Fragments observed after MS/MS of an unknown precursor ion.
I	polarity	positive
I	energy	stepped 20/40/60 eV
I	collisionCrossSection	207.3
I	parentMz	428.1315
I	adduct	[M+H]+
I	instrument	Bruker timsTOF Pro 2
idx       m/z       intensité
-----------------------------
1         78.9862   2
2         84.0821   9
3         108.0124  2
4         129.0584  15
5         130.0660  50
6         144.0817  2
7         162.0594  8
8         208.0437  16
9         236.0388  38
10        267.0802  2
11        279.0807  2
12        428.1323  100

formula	C18H25N3O5S2
smiles	CN(Cc1coc(-c2ccc(S(C)(=O)=O)cc2)n1)C1CCN(S(C)(=O)=O)CC1
